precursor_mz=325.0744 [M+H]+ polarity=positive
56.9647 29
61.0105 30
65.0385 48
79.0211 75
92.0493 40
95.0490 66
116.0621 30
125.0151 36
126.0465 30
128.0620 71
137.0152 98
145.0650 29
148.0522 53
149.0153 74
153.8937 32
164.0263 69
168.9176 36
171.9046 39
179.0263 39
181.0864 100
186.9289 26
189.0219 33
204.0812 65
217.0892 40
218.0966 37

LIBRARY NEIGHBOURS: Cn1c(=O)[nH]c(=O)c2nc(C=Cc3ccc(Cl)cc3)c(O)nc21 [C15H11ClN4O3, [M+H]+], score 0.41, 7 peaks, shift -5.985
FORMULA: C18H13ClN2O2
RDBE: 13
INSTRUMENT: Orbitrap ID-X
COLLISION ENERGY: NCE 60%
